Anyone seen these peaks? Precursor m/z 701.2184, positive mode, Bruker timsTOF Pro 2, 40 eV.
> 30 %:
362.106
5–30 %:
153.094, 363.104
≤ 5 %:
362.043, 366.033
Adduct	[2M+Na]+
Neutral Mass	339.1140
Formula	C16H21NO5S
Smiles	Cc1ccc(S(=O)(=O)N2CC3(CCC3)OCC2C)cc1C(=O)O
